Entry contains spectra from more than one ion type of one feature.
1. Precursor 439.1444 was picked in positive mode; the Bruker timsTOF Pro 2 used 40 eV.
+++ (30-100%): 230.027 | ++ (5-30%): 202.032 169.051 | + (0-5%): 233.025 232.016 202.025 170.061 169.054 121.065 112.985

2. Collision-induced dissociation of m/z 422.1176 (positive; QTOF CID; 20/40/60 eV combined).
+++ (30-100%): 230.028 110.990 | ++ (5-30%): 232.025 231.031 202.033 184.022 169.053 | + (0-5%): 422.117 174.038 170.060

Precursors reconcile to 421.1106 from 439.1444 as [M+NH4]+, 421.1103 from 422.1176 as [M+H]+.
- Which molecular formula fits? C22H19N3O4S
- Peak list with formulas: from the [M+NH4]+ precursor, 230.027 C12H8NO2S+, 202.032 C11H8NOS+
- Write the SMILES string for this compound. CNC(=O)C1CN(C(=O)c2cccc(NC(=O)c3cccs3)c2)c2ccccc2O1
- Molecule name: N-methyl-4-[3-(thiophene-2-amido)benzoyl]-3,4-dihydro-2H-1,4-benzoxazine-2-carboxamide
